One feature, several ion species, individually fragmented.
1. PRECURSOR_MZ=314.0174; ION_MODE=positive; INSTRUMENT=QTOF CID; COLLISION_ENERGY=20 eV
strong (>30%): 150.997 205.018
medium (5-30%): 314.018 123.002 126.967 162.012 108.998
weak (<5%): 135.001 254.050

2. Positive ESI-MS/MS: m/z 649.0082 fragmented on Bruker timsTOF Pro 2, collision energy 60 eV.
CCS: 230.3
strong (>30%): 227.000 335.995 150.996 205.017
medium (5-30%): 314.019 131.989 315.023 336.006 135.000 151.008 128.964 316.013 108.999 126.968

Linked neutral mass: 313.0101 from 314.0174 as [M+H]+, 313.0095 from 649.0082 as [2M+Na]+
Formula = C13H7N5OS2
Fragments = from the [2M+Na]+ precursor, 150.996 C6H3N2OS+; 135.000 C6H3N2S+
Smiles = c1csc(-c2nnc(Sc3ccc4nccnc4n3)o2)c1
